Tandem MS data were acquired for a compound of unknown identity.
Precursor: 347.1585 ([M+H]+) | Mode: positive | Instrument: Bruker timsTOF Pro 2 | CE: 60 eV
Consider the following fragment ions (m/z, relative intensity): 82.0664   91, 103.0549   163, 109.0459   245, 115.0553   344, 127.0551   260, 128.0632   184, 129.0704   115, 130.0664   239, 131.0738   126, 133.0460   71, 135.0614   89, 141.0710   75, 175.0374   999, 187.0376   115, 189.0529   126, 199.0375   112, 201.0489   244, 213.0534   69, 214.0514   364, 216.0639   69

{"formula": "C16H21F3N2O3", "groups": "alcohol; urea; benzene ring; piperidine; trifluoromethyl", "smiles": "CCNC(=O)N1CCC(O)(Cc2ccc(OC(F)(F)F)cc2)CC1", "name": "N-ethyl-4-hydroxy-4-{[4-(trifluoromethoxy)phenyl]methyl}piperidine-1-carboxamide"}
